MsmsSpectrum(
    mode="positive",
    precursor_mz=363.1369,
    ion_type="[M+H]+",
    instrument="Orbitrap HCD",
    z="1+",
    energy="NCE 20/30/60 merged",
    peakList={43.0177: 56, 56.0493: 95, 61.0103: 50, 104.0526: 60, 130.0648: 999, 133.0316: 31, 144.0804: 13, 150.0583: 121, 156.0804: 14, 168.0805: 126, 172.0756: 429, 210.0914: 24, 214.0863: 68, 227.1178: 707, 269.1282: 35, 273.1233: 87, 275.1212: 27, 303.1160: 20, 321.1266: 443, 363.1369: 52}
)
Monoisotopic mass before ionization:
362.1300
From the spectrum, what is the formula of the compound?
C18H22N2O4S
Which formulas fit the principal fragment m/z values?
321.1266 C16H21N2O3S+; 273.1233 C15H17N2O3+; 227.1178 C14H15N2O+; 172.0756 C11H10NO+; 168.0805 C12H10N+; 150.0583 C5H12NO2S+; 130.0648 C9H8N+; 56.0493 C3H6N+
Anything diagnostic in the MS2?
130.0648 = indolylmethyl (quinolinium)
To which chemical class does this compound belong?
Carboxylic acids and derivatives / Amino acids, peptides, and analogues
2D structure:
c12ccccc1c(C(C)=O)cn2CCC(=O)NC(CCSC)C(=O)O
